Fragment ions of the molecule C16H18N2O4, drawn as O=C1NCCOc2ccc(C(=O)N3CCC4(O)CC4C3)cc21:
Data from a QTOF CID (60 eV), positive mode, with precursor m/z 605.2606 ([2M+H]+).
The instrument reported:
(207.077,0.06) C10H11N2O3+,
(190.051,1.00) C10H8NO3+,
(147.009,0.06) C8H3O3+
